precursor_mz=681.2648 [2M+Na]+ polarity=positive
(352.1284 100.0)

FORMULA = C17H19N3O4
INSTRUMENT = Bruker timsTOF Pro 2
COLLISION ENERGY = stepped 20/40/60 eV
CCS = 247.2
